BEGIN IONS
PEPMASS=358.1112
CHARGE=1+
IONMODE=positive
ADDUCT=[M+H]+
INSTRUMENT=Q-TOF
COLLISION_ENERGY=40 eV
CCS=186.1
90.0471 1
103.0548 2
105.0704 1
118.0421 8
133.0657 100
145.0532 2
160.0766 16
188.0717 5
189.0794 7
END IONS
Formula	C19H19NO4S
Smiles	c1(-c2ccc(OC)cc2)nc(CS(=O)(=O)c2ccc(C)cc2C)co1
